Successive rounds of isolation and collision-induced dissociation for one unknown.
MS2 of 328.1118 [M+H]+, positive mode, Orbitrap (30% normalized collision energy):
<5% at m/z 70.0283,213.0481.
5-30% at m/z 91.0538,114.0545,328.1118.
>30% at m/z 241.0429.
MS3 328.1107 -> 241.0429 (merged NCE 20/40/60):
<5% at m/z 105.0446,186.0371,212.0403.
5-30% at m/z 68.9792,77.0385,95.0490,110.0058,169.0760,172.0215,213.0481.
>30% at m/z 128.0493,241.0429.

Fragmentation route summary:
C17H18N3O2S+ -(C4H9NO)-> C13H9N2OS+
Question: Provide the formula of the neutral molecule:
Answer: C17H17N3O2S
Question: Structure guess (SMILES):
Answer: c1(C(=O)N2CCOCC2)cc2c(C)nn(-c3ccccc3)c2s1
